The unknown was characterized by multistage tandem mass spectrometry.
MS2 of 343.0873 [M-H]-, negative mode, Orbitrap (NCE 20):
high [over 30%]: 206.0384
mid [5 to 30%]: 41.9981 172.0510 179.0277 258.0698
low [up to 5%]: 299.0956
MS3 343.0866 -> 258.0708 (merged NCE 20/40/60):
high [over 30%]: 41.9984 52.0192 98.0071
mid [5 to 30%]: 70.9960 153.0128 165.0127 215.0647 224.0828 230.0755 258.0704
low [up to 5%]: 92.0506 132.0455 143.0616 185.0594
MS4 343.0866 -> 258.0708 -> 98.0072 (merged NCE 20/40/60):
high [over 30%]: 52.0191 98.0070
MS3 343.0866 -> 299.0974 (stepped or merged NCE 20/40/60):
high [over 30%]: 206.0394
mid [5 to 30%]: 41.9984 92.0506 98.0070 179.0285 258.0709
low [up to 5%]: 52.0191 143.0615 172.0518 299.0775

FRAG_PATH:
C16H15N4O3S- -(C3H3NO2)-> C13H12N3OS- -(C9H8N2O)-> C4H4NS-
C16H15N4O3S- -(CO2)-> C15H15N4OS-
Determine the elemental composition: C16H16N4O3S
Structural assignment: Cc1csc(CNC(=O)C2CC(C(=O)O)=NN2c2ccccc2)n1
